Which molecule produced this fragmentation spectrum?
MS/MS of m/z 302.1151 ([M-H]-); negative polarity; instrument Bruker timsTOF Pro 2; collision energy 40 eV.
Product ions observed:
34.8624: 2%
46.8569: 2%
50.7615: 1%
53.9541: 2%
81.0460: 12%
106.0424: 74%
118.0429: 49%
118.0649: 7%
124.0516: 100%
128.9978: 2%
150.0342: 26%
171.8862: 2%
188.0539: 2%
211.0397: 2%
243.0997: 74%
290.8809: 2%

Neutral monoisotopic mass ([M-H]-): 302.1151 + 1.0073 = 303.1224 Da
Filtering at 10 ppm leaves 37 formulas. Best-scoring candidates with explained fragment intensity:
C15H17N3O4 +1.6 ppm, 97%
C9H18N7O3P +5.0 ppm, 97%
C13H14FN7O -6.6 ppm, 97%
Parsimony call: C15H17N3O4 (+1.6 ppm, RDBE 9) beats C9H18N7O3P, which covers the fragments equally but needs more heteroatom kinds.
Key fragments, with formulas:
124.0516 C5H6N3O-, loss of C10H10O3
118.0649 C8H8N-, loss of C7H8N2O4
118.0429 C6H4N3-, loss of C9H12O4
106.0424 C5H4N3-, loss of C10H12O4
81.0460 C4H5N2-, loss of C11H11NO4
Portions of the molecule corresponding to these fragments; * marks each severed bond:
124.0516 *NC(=O)c1ccnn1C
81.0460 *c1ccnn1C
Everything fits O=C(O)c1ccc(CCNC(=O)c2ccnn2C)c(OC)c1, a C15H17N3O4 molecule.
